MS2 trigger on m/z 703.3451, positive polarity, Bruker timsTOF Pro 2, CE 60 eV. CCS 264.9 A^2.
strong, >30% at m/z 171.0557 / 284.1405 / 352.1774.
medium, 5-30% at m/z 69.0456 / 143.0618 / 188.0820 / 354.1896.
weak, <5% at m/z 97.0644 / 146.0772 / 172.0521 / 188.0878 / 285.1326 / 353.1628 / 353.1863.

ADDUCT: [2M+H]+
FORMULA: C19H21N5O2
FRAGMENTS: 352.1774 C19H22N5O2+; 284.1405 C16H18N3O2+; 171.0557 C10H7N2O+
NAME: rac-N-[(1R,2R)-2-hydroxy-4-[(1H-imidazol-1-yl)methyl]cyclopentyl]-4-(1H-pyrazol-4-yl)benzamide
SMILES: O=C(NC1CC(Cn2ccnc2)CC1O)c1ccc(-c2cn[nH]c2)cc1
